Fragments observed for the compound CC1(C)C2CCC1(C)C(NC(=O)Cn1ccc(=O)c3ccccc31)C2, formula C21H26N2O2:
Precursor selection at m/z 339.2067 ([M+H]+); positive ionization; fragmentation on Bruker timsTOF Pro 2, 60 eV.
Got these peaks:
W (<5%): [95.0861 [C7H11+] 79.0547 [C6H7+]]
M (5-30%): [186.0555 [C11H8NO2+] 159.0685 [C10H9NO+] 158.0605 [C10H8NO+] 130.0658 [C9H8N+] 81.0706 [C6H9+]]
S (>30%): [203.0819 [C11H11N2O2+] 146.0604 [C9H8NO+]]
CCS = 187.8
